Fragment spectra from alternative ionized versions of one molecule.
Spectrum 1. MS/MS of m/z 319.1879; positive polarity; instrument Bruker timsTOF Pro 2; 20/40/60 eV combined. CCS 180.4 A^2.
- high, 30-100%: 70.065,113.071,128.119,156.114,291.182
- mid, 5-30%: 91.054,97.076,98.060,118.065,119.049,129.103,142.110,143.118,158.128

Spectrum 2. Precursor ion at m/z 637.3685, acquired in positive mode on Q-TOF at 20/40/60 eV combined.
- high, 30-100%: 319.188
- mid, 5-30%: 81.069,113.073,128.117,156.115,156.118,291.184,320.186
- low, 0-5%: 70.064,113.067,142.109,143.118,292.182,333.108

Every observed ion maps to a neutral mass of 318.1806 from 319.1879 as [M+H]+; 318.1806 from 637.3685 as [2M+H]+.
Q: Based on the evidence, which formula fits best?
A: C15H22N6O2
Q: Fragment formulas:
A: from the [M+H]+ precursor, 143.118 C7H15N2O+, 142.110 C5H12N5+, 129.103 C6H13N2O+, 113.071 C5H9N2O+, 70.065 C4H8N+
Q: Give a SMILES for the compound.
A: O=C(Cn1nnc(-c2ccc(C)cc2)n1)N(C)CC(O)CNC
